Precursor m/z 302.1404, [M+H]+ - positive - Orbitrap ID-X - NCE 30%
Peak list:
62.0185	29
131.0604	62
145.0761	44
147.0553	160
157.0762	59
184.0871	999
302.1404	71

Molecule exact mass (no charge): 301.1327. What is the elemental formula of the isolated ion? C18H16N5+. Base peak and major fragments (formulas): 184.0871 C11H10N3+, 157.0762 C10H9N2+, 145.0761 C9H9N2+, 131.0604 C8H7N2+. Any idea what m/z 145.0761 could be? C9H9N2+. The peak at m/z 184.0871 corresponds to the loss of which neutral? C7H6N2. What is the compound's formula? C18H15N5. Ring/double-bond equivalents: 14. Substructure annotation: aniline nitrogen, benzene ring, imidazole. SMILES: c12ccccc1nc(N1CC(n3cnc4ccccc43)C1)cn2.
